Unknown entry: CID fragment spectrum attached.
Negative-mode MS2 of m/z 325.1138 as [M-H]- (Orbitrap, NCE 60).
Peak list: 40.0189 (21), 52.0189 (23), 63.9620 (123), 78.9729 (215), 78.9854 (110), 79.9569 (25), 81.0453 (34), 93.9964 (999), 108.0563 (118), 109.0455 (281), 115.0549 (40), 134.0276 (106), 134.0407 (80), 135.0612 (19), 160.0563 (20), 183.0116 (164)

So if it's [M-H]-, the molecule itself is 325.1138 + 1.0073 = 326.1211 Da.
formula_candidates=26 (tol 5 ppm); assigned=C14H19FN4O2S; error=-0.6 ppm; rdbe=7
Explaining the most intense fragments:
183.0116 C6H5N3O2S-, loss of C8H13FN
134.0276 C4H8NO2S-, loss of C10H10FN3
109.0455 C7H6F-, loss of C7H12N4O2S
108.0563 C5H6N3-, loss of C9H12FNO2S
93.9964 CH4NO2S-, loss of C13H14FN3
78.9854 CH3O2S-, loss of C13H15FN4
78.9729 HNO2S-, loss of C14H17FN3
63.9620 O2S-, loss of C14H18FN4
Observed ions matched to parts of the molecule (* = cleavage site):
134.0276 *C(C)(C)NS(C)(=O)=O
109.0455 *c1ccc(F)cc1C
108.0563 *n1cc(C(*)(C)C)nn1
93.9964 *NS(C)(=O)=O
Result: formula C14H19FN4O2S, SMILES Cc1cc(F)ccc1Cn1cc(C(C)(C)NS(C)(=O)=O)nn1
